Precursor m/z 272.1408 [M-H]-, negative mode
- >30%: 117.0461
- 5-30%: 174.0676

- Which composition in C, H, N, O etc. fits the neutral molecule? C15H19N3O2
- Main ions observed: 174.0676 C9H8N3O-; 117.0461 C7H5N2-
- Candidate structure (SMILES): C(=O)(CCC(C)C)NCC(=O)Nc1ccc(C#N)cc1
- MS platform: Bruker timsTOF Pro 2
- Energy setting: 40 eV
- Collision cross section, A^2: 173.0
